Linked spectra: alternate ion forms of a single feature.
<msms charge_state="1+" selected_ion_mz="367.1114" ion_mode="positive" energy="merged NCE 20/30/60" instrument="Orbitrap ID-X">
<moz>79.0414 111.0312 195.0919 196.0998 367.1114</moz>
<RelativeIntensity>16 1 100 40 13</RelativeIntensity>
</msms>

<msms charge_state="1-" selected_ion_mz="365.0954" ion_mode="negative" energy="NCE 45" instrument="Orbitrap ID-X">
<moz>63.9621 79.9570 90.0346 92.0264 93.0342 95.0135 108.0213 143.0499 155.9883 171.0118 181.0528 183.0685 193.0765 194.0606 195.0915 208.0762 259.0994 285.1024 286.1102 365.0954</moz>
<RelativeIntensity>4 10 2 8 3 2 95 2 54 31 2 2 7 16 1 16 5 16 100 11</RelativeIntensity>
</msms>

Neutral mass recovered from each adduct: 366.1041 from 367.1114 as [M+H]+; 366.1027 from 365.0954 as [M-H]-.
Q: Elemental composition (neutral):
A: C20H18N2O3S
Q: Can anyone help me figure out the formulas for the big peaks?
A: from the [M-H]- precursor, 193.0765 C13H9N2-; 171.0118 C7H7O3S-; 155.9883 C6H4O3S-; 92.0264 C6H4O-; 79.9570 O3S-
Q: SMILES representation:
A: COc1ccc(S(=O)(=O)Nc2ccccc2C=Cc2ccncc2)cc1
